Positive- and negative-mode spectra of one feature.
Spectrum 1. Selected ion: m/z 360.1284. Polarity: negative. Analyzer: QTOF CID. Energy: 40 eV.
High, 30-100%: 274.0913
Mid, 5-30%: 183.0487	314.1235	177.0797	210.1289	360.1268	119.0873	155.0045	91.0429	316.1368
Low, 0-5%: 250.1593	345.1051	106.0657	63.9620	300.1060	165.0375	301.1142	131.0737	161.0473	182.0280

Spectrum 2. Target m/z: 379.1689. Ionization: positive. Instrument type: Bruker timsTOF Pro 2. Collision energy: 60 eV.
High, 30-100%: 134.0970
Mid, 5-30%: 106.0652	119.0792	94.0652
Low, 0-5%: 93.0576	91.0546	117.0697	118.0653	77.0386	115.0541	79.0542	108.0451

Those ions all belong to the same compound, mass 361.1357 from 360.1284 as [M-H]-; 361.1351 from 379.1689 as [M+NH4]+.
{"formula": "C19H23NO4S", "fragments": "from the [M-H]- precursor, 314.1235 C18H20NO2S-; 274.0913 C15H16NO2S-; 183.0487 C9H11O2S-; 177.0797 C10H11NO2-; 119.0873 C9H11-", "smiles": "Cc1cc(C)c(S(=O)(=O)Nc2ccc(C(C)(C)C(=O)O)cc2)c(C)c1"}
